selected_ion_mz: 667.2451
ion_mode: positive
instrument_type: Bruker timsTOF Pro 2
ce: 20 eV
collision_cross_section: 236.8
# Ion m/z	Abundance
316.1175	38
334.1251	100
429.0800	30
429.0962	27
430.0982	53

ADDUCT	[2M+H]+
NEUTRAL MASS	333.1188
FORMULA	C15H18F3NO4
